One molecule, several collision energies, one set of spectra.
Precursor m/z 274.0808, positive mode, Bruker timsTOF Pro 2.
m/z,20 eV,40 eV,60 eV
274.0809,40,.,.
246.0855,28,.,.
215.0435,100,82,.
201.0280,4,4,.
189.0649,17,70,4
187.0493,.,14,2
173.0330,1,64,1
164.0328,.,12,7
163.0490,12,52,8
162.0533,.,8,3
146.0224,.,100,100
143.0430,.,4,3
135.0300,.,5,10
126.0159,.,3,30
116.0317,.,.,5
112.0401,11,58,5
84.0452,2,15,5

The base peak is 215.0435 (C9H6F3N2O+) when the collision energy is low and 146.0224 (C6H3F3N+) when it is high.
adduct	[M+H]+
fragments	246.0855 C10H11F3N3O+; 215.0435 C9H6F3N2O+; 189.0649 C10H9N2O2+; 187.0493 C10H7N2O2+; 173.0330 C7H4F3N2+; 163.0490 C6H6F3N2+; 146.0224 C6H3F3N+; 112.0401 C5H6NO2+
formula	C11H10F3N3O2
smiles	CN1C(=O)CC(Nc2ccc(C(F)(F)F)cn2)C1=O
